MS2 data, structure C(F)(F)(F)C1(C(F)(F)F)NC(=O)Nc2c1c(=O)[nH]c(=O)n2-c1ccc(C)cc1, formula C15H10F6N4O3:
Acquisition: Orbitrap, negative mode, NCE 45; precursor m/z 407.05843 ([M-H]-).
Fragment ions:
m/z | I(rel) | Ion
337.05292 | 34 | C12H7F6N4O-
230.99794 | 6 | 
187.99234 | 100 | 
152.01710 | 4 | 
65.99772 | 6 | 
41.99789 | 22 | CNO-
